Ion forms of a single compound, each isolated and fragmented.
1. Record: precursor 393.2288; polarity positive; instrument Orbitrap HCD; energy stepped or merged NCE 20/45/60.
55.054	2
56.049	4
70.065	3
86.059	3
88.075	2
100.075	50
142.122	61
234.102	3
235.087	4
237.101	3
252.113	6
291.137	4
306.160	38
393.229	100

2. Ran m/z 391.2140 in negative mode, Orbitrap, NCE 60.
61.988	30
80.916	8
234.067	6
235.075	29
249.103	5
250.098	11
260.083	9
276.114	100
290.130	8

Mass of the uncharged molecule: 392.2215 from 393.2288 as [M+H]+, 392.2213 from 391.2140 as [M-H]-.
{"formula": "C23H28N4O2", "fragments": "from the [M-H]- precursor, 290.130 C18H16N3O-; 276.114 C17H14N3O-; 260.083 C16H10N3O-; 250.098 C15H12N3O-; 234.067 C14H8N3O-", "smiles": "CCC(CN1CCOCC1)Nc1nc(-c2ccc(OC)cc2)nc2ccccc12", "name": "2-(4-METHOXYPHENYL)-N-[1-(MORPHOLIN-4-YL)BUTAN-2-YL]QUINAZOLIN-4-AMINE"}
